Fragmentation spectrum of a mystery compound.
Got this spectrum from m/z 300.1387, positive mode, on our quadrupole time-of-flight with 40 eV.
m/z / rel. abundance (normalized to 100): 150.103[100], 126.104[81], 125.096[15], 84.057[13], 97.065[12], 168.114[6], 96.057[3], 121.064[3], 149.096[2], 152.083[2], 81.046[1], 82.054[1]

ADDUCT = [M+H]+
NEUTRAL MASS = 299.1304
PRECURSOR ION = C13H22N3O3S+
FRAGMENTS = 168.114 C8H14N3O+, 150.103 C8H12N3+, 126.104 C6H12N3+, 96.057 C4H6N3+, 84.057 C3H6N3+
FORMULA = C13H21N3O3S
RDBE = 5
GROUPS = amide; pyrazole
SMILES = CCCc1cc(NC(=O)CS(=O)(=O)C2CCCC2)n[nH]1
